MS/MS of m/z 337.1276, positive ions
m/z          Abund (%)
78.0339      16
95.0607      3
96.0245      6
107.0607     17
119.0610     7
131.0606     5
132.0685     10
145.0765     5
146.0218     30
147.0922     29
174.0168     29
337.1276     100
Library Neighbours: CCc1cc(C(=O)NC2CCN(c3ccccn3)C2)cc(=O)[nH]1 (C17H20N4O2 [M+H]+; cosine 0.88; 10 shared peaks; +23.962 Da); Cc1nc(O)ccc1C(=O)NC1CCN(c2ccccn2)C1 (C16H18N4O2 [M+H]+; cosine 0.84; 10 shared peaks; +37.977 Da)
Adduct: [M+H]+
Candidate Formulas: C16H15F3N4O (+1.6 ppm), C8H22F2N6O2S2 (-3.1 ppm), C18H24O2S2 (-4.3 ppm), C15H19F3O5 (+5.5 ppm), C12H24Cl2F2N2O2 (+6.1 ppm); 69 CHNOPSFCl formulas within 10 ppm
Formula: C16H15F3N4O
Precursor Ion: C16H16F3N4O+
Fragments: 174.0168 C7H3F3NO+, 147.0922 C9H11N2+, 146.0218 C6H3F3N+, 145.0765 C9H9N2+, 132.0685 C8H8N2+, 131.0606 C8H7N2+, 107.0607 C6H7N2+, 78.0339 C5H4N+
Smiles: n1cccc(C(=O)NC2CCN(c3ccccn3)C2)c1C(F)(F)F
Instrument: Bruker timsTOF Pro 2
Collision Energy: 20/40/60 eV combined
Ccs: 168.7
